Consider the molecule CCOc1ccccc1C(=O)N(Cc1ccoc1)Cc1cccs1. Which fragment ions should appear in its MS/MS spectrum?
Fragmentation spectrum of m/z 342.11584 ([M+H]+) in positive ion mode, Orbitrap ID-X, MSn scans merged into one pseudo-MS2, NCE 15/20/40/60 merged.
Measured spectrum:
65.03850 (100, C5H5+), 121.02827 (91, C7H5O2+), 121.06462 (76, C8H9O+), 149.05964 (64, C9H9O2+), 97.01044 (57, C5H5S+), 177.03690 (37, C10H9OS+), 134.01839 (29), 115.05410 (29), 53.03854 (17, C4H5+), 131.04899 (16, C9H7O+), 93.06973 (15, C7H9+), 93.03337 (14, C6H5O+), 103.05408 (12, C8H7+), 44.97937 (10), 111.04392 (10), 342.11718 (9, C19H20NO3S+), 149.04197 (9), 77.03848 (8, C6H5+), 105.06976 (8, C8H9+), 89.03844 (8, C7H5+)
